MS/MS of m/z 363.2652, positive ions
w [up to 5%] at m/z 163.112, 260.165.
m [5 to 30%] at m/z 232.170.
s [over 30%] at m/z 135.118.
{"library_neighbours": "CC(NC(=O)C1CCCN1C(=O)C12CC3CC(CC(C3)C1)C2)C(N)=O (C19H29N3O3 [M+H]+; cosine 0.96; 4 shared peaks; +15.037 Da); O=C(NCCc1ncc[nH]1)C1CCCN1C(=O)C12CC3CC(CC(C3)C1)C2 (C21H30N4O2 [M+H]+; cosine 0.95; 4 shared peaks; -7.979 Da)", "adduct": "[M+H]+", "neutral_mass": "362.2569", "candidate_formulas": "C21H34N2O3 (+2.7 ppm), C19H31FN6 (-4.1 ppm), C26H34O (-8.4 ppm); 17 CHNOPSFCl formulas within 10 ppm", "formula": "C21H34N2O3", "fragments": "232.170 C15H22NO+, 163.112 C11H15O+, 135.118 C10H15+", "groups": "amide; methoxy; pyrrolidine", "smiles": "CCC(COC)NC(=O)C1CCCN1C(=O)C12CC3CC(CC(C3)C1)C2", "instrument": "Bruker timsTOF Pro 2", "collision_energy": "40 eV", "ccs": "194.0"}
